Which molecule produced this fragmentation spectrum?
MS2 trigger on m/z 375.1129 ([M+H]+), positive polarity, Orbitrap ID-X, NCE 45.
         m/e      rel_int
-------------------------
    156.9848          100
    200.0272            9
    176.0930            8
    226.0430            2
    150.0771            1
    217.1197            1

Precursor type [M+H]+; M(neutral) = 375.1129 - 1.0073 = 374.1056 Da.
Elemental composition C17H16ClFN6O (-0.5 ppm, RDBE 12), picked from 70 formulas within 5 ppm.
Assigned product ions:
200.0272 C9H8ClFNO+, loss of C8H9N5
176.0930 C8H10N5+, loss of C9H7ClFNO
156.9848 C7H3ClFO+, loss of C10H14N6
Rough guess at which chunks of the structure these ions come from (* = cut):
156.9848 *C(=O)c1ccc(Cl)cc1F
Answer: C17H16ClFN6O, Cn1cnc2c(N3CCN(C(=O)c4ccc(Cl)cc4F)CC3)ncnc21
